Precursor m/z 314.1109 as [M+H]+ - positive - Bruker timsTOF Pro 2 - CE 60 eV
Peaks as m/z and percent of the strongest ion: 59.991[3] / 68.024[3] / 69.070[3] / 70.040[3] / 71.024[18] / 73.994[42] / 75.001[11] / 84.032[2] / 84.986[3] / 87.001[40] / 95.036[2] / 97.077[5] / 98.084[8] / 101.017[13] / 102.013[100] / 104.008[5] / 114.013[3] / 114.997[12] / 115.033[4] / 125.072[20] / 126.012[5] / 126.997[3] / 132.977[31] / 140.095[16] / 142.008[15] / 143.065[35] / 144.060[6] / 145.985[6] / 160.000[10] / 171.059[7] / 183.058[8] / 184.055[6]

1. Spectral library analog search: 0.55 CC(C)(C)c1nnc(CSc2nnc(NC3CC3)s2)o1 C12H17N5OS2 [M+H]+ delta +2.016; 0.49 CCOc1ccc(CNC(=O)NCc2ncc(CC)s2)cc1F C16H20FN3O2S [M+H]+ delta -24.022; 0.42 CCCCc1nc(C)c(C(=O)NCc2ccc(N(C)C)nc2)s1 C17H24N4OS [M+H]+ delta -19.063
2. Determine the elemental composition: C12H19N5OS2
3. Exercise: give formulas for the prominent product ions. 160.000 C4H6N3S2+, 143.065 C6H11N2S+, 125.072 C6H9N2O+, 114.997 C3H3N2OS+, 102.013 C2H4N3S+, 98.084 C5H10N2+, 87.001 C2H3N2S+, 71.024 C2H3N2O+
4. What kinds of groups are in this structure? thioether
5. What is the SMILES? CC(C)Nc1nnc(SCc2nnc(C(C)(C)C)o2)s1
